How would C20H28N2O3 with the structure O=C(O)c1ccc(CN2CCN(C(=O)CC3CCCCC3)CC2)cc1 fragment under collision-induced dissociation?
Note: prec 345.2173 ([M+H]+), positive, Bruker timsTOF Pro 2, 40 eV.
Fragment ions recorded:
69.0699	3
85.0762	22
86.0839	2
97.1015	32
107.0496	13
125.0967	2
135.0446	100
178.0878	5
194.1546	3
219.1136	3
221.1292	87
